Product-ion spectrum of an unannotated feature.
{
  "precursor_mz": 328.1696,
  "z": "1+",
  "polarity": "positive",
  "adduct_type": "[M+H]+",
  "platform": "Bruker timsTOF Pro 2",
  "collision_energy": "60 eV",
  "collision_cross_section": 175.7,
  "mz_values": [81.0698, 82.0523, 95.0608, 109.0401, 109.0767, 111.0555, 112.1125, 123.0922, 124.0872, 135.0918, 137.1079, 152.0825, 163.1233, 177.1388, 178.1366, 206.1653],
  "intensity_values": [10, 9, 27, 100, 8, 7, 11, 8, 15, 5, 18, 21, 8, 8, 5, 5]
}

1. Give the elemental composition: C15H25N3O3S
2. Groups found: amide, pyrazole
3. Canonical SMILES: CCn1nc(C)cc1C(=O)N(C)C1CCCCC1S(C)(=O)=O
